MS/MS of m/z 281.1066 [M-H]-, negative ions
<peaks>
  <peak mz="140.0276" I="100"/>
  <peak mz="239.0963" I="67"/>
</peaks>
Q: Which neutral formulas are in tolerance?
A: C14H19ClN2O2 (+1.3 ppm), C12H15F5N2 (-5.9 ppm), C12H18ClF3N2 (+10.0 ppm); 27 CHNOPSFCl formulas within 10 ppm
Q: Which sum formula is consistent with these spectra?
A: C14H19ClN2O2
Q: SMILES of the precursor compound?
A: CC(=O)NC(C(=O)Nc1ccc(C)c(Cl)c1)C(C)C
Q: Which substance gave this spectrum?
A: N-(3-chloro-4-methylphenyl)-2-acetamido-3-methylbutanamide
Q: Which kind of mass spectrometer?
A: Bruker timsTOF Pro 2
Q: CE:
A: 40 eV
Q: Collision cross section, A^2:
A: 170.1
